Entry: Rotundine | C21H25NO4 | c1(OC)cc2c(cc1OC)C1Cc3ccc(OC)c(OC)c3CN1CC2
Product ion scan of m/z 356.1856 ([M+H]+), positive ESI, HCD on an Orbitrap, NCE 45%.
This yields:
150.0677 7
165.0911 18
176.0709 2
177.0787 5
190.0865 3
192.1020 100
